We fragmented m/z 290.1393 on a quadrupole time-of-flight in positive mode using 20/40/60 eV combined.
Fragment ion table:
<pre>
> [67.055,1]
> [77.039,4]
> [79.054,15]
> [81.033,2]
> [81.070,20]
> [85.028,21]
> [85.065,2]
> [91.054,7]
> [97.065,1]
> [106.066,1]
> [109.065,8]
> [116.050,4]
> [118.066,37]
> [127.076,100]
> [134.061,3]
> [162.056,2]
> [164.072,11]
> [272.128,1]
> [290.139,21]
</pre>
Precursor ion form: [M+H]+. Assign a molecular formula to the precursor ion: C16H20NO4+. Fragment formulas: 127.076 C7H11O2+; 118.066 C8H8N+; 85.028 C4H5O2+. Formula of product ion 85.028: C4H5O2+. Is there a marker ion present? 91.054 = benzyl/tropylium, 77.039 = phenyl. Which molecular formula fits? C16H19NO4. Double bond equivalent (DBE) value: 8. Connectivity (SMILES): O=C(O)C1CN(C(=O)CCC2CCCO2)c2ccccc21.
